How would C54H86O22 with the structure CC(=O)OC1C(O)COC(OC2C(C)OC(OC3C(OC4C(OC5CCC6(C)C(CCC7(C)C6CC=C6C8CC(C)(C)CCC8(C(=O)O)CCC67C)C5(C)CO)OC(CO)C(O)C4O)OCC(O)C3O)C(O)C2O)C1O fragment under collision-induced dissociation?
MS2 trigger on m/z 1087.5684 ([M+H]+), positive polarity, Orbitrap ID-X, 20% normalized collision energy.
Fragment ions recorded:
(85.028 8) <C4H5O2+>|(97.028 11) <C5H5O2+>|(111.044 11) <C6H7O2+>|(115.039 11) <C5H7O3+>|(127.039 11) <C6H7O3+>|(129.055 12) <C6H9O3+>|(145.050 23) <C6H9O4+>|(187.060 9) <C8H11O5+>|(205.071 100) <C8H13O6+>|(225.076 13) <C11H13O5+>|(243.087 12) <C11H15O6+>|(279.108 28) <C11H19O8+>|(337.115 14) <C13H21O10+>|(351.129 11) <C14H23O10+>|(437.343 24) <C30H45O2+>|(455.354 20) <C30H47O3+>.
